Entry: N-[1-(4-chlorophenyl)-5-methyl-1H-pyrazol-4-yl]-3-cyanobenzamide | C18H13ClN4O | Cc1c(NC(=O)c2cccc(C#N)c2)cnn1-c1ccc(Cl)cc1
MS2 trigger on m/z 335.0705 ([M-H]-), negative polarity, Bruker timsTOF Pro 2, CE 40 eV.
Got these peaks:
[102.0352, 100%] / [126.0121, 9%] / [135.9957, 21%] / [145.0402, 5%] / [153.0463, 3%] / [157.0422, 10%] / [177.0226, 42%] / [189.0217, 5%] / [191.0024, 25%] / [205.0179, 64%] / [232.0243, 3%] / [293.0366, 6%] / [293.0476, 2%] / [308.0557, 3%]
Ion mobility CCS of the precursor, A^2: 184.0
